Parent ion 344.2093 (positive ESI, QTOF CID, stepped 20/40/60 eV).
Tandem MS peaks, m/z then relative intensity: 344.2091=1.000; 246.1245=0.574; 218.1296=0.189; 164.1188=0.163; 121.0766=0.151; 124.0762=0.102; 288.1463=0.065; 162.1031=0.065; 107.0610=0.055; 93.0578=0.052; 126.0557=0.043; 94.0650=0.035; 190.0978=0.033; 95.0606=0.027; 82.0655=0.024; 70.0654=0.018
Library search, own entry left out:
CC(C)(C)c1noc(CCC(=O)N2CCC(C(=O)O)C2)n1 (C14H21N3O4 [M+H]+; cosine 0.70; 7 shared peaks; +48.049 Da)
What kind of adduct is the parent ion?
[M+H]+
What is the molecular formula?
C18H25N5O2
MS2 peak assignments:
288.1463 C14H18N5O2+; 246.1245 C13H16N3O2+; 218.1296 C12H16N3O+; 164.1188 C9H14N3+; 162.1031 C9H12N3+; 124.0762 C7H10NO+; 121.0766 C7H9N2+; 107.0610 C6H7N2+
Which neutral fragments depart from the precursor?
C4H8 (butene) to 288.1463
Title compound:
3-(3-tert-butyl-1,2,4-oxadiazol-5-yl)-1-[4-(pyridin-4-yl)piperazin-1-yl]propan-1-one
Proposed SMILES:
CC(C)(C)c1noc(CCC(=O)N2CCN(c3ccncc3)CC2)n1
